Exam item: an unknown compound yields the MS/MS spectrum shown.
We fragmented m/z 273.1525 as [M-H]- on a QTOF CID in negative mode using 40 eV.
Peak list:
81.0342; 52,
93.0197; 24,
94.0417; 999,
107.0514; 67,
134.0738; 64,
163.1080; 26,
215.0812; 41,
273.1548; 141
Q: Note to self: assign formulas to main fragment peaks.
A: 134.0738 C7H8N3-; 107.0514 C5H5N3-; 94.0417 C4H4N3-; 81.0342 C3H3N3-
Q: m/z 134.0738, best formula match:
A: C7H8N3-
Q: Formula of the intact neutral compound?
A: C15H19FN4
Q: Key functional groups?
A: tertiary amine; benzene ring; piperidine; aryl fluoride
Q: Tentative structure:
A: n1c[nH]c(C2CCCCN2Cc2ccc(F)c(C)c2)n1
Q: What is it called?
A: 1-[(4-fluoro-3-methylphenyl)methyl]-2-(4H-1,2,4-triazol-3-yl)piperidine
